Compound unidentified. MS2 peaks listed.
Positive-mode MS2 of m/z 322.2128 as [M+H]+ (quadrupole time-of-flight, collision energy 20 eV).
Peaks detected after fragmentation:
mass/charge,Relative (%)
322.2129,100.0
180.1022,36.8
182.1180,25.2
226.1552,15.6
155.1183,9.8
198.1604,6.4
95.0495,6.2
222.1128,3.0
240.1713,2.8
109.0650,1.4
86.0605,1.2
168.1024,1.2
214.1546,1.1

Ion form [M+H]+; neutral M computed as 322.2128 - 1.0073 = 321.2055.
My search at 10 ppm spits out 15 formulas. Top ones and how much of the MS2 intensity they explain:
C17H27N3O3 +0.9 ppm, 99%
C10H27N9OS -1.3 ppm, 26%
C12H28ClN7O +3.5 ppm, 64%
C11H28N7O2P +4.1 ppm, 64%
C10H24FN9O2 +5.7 ppm, 64%
Top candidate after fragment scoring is C17H27N3O3 at +0.9 ppm with RDBE 6.
Explaining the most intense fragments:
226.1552 C11H20N3O2+, loss of C6H8O
222.1128 C12H16NO3+, loss of C5H12N2
198.1604 C10H20N3O+, loss of C7H8O2
182.1180 C10H16NO2+, loss of C7H12N2O
180.1022 C10H14NO2+, loss of C7H14N2O
155.1183 C8H15N2O+, loss of C9H13NO2
95.0495 C6H7O+, loss of C11H21N3O2
Matched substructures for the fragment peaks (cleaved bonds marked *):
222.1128 *C(=O)CCN1CCOC(c2ccc(C)o2)C1
182.1180 *CN1CCOC(c2ccc(C)o2)C1
180.1022 *CN1CCOC(c2ccc(C)o2)C1
155.1183 *CCC(=O)N1CCN(C)CC1
We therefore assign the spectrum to Cc1ccc(C2CN(CCC(=O)N3CCN(C)CC3)CCO2)o1, a compound of formula C17H27N3O3.
